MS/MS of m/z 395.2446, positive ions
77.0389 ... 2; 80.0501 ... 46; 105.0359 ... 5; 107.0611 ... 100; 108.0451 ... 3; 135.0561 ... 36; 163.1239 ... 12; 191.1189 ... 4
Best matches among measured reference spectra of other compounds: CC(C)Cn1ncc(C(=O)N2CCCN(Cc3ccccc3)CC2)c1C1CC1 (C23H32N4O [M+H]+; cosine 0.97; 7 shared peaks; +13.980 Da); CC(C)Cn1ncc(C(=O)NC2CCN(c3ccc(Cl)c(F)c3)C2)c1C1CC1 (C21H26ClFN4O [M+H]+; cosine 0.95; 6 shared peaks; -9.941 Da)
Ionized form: [M+H]+
Formula: C23H30N4O2
Determine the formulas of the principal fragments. 191.1189 C11H15N2O+; 163.1239 C10H15N2+; 135.0561 C7H7N2O+; 108.0451 C6H6NO+; 107.0611 C6H7N2+; 105.0359 C7H5O+; 80.0501 C5H6N+
Which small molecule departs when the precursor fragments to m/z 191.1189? C12H16N2O
Diagnostic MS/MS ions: 105.0359 = benzoyl
Structural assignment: CC(C)Cn1ncc(C(=O)N2CCCN(C(=O)c3ccccc3)CC2)c1C1CC1
Instrument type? Bruker timsTOF Pro 2
Energy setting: 60 eV
CCS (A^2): 199.5
